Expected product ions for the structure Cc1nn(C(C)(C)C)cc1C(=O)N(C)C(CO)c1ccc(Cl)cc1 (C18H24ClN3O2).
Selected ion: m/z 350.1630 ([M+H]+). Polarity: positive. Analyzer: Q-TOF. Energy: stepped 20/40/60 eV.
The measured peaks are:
Mass,Intensity,Annotation
83.060,17,C4H7N2+
91.054,21,C7H7+
101.039,10,C8H5+
102.046,15,C8H6+
109.040,100,C5H5N2O+
119.049,10,C8H7O+
137.016,30,C8H6Cl+
140.082,62,C6H10N3O+
155.026,21,C8H8ClO+
165.103,28,C9H13N2O+
196.145,30,C10H18N3O+
294.101,71,C14H17ClN3O2+
350.163,26,C18H25ClN3O2+
CCS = 189.0
